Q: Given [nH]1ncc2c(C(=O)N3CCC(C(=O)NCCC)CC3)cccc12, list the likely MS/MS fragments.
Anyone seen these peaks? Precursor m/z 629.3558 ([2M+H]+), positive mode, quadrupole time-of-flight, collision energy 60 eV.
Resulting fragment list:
0-5%: m/z 117.044 [C7H5N2+], 256.109 [C14H14N3O2+], 153.136
5-30%: m/z 315.181 [C17H23N4O2+], 110.097 [C7H12N+]
30-100%: m/z 145.040 [C8H5N2O+]
Ion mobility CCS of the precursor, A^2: 259.8
